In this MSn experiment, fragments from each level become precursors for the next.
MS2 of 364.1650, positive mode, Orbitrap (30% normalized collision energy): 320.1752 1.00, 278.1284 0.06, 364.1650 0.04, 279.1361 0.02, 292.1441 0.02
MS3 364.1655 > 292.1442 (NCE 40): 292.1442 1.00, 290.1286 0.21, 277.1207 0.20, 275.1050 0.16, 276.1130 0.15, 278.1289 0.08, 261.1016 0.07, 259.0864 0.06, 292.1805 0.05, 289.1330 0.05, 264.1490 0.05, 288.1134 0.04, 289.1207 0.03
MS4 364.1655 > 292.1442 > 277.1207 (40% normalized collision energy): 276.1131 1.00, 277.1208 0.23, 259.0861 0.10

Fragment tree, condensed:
C21H22N3O3+ -(C3H4O2)-> C18H18N3O+ -(CH3)-> C17H15N3O+
Which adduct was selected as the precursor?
[M+H]+
What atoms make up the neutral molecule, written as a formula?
C21H21N3O3
Class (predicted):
Quinoline carboxylic acids
Structure, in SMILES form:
c1(C(=O)O)cn(C2CC2)c2c(C)c(-c3cnc(NC)c(C)c3)ccc2c1=O
Which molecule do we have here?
Ozenoxacin
